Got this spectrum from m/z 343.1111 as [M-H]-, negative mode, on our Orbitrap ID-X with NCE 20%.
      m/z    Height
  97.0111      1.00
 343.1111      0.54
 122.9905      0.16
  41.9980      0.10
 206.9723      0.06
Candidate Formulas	C11H14F6N6 (-0.1 ppm), C21H16F4 (-1.3 ppm), C19H21O4P (+1.8 ppm), C18H23ClF2S (+1.9 ppm), C18H20N2O3S (-3.2 ppm); 39 CHNOPSFCl formulas within 5 ppm
Formula	C18H20N2O3S
Fragments	122.9905 C6H3OS-, 97.0111 C5H5S-, 41.9980 CNO-
Diagnostic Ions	41.9980 = cyanate
Groups	amide, lactam, methoxy, benzene ring, thiophene
Smiles	COc1ccc(N2CC(CNC(=O)Cc3cccs3)CC2=O)cc1
